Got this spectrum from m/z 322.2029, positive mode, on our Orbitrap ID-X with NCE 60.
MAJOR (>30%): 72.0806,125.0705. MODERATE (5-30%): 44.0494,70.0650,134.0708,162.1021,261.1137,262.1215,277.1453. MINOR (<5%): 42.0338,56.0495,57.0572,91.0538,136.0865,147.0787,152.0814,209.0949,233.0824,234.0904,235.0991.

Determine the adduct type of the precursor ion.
[M+H]+
Neutral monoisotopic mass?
321.1953
What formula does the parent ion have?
C19H24N5+
Annotate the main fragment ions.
277.1453 C17H17N4+, 262.1215 C16H14N4+, 261.1137 C16H13N4+, 72.0806 C4H10N+, 70.0650 C4H8N+
State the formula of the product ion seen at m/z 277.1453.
C17H17N4+
From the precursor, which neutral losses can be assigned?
C2H7N (dimethylamine or ethylamine) to 277.1453
Which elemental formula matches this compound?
C19H23N5
RDB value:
11
Detected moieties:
tertiary amine; aniline nitrogen; nitrile; benzene ring; pyridine; imidazole
Give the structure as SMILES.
CC(C)c1cc(NCCN(C)C)n2c(nc3ccccc32)c1C#N
